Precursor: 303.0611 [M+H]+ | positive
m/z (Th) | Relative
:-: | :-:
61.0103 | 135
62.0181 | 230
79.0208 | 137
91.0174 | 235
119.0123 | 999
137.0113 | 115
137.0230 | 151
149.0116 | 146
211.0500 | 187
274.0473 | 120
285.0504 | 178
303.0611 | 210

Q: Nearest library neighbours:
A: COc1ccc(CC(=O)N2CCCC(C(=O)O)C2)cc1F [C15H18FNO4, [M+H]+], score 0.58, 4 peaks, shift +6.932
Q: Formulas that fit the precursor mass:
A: C14H10N2O6 (-0.2 ppm), C12H12F2N2O3S (+0.5 ppm), C10H14F4N2S2 (+1.2 ppm); 33 CHNOPSFCl formulas within 5 ppm
Q: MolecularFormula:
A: C14H10N2O6
Q: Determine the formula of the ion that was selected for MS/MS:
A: C14H11N2O6+
Q: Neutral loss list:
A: H2O (water) to 285.0504
Q: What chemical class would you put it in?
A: Organoheterocyclic compounds / Azobenzenes
Q: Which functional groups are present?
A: carboxylic acid, phenol, benzene ring
Q: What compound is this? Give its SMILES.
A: O=C(O)c1cc(N=Nc2ccc(O)c(C(=O)O)c2)ccc1O
Q: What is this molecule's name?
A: Olsalazine
Q: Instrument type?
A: Orbitrap ID-X
Q: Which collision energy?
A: NCE 45%
